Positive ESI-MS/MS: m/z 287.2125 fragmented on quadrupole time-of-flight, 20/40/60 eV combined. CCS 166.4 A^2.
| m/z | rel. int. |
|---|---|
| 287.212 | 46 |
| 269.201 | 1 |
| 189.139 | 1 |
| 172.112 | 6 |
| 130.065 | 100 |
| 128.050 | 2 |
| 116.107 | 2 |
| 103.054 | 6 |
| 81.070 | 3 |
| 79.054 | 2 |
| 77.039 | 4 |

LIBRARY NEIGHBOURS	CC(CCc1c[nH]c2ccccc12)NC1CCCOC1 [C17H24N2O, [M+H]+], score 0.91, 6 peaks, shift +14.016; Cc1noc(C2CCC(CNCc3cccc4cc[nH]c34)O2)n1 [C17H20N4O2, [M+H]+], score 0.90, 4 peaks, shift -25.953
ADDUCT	[M+H]+
FORMULA	C18H26N2O
GROUPS	alcohol; secondary amine; benzene ring; indole
NAME	3-{[4-(1H-indol-3-yl)butan-2-yl]amino}cyclohexan-1-ol
SMILES	CC(CCc1c[nH]c2ccccc12)NC1CCCC(O)C1
